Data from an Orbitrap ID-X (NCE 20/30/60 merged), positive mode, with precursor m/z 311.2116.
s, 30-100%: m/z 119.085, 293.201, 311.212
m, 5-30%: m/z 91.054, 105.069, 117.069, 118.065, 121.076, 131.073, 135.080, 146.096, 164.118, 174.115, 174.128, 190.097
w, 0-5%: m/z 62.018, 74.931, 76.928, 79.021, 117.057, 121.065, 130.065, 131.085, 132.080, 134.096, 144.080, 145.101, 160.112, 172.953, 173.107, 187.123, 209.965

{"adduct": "[M+H]+", "neutral_mass": "310.2045", "formula": "C20H26N2O", "diagnostic_ions": "91.054 = benzyl/tropylium", "smiles": "Cc1ccc(C(O)CN2CCN(c3ccccc3C)CC2)cc1", "name": "1-(4-METHYLPHENYL)-2-[4-(2-METHYLPHENYL)PIPERAZIN-1-YL]ETHAN-1-OL"}
